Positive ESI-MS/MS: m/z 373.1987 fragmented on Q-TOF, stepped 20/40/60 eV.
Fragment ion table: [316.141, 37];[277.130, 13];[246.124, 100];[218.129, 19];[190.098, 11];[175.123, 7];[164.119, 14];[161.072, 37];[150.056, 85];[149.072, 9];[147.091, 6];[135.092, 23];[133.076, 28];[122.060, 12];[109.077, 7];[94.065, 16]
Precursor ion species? [M+H]+
Which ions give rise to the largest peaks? 316.141 C15H18N5O3+; 246.124 C13H16N3O2+; 218.129 C12H16N3O+; 161.072 C9H9N2O+; 150.056 C8H8NO2+; 135.092 C8H11N2+; 133.076 C8H9N2+; 94.065 C6H8N+
Label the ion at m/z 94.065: C6H8N+
Neutral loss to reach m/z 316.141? C3H7N
MolecularFormula: C18H24N6O3
Putative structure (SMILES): CCc1nnc(CNC(=O)C2CC(=O)N(C3CC3)C2c2cnn(C)c2C)o1
